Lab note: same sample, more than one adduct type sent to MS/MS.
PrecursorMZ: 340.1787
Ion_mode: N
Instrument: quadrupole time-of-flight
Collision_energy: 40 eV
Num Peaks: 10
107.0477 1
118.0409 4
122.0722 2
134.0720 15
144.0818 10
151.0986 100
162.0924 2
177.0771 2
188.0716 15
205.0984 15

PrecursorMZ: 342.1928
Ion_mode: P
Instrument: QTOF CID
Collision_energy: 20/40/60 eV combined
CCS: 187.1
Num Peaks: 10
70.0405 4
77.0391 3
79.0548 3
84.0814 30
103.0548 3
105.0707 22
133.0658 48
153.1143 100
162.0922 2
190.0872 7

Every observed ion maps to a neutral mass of 341.1860 from 340.1787 as [M-H]-, 341.1855 from 342.1928 as [M+H]+.
Q: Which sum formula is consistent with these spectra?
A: C18H23N5O2
Q: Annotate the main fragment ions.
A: from the [M-H]- precursor, 205.0984 C11H13N2O2-; 188.0716 C11H10NO2-; 151.0986 C7H11N4-; 144.0818 C10H10N-; 134.0720 C7H8N3-
Q: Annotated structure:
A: Cc1cc(C)cc(C(=O)NCC(=O)N2CCCCC2c2nc[nH]n2)c1
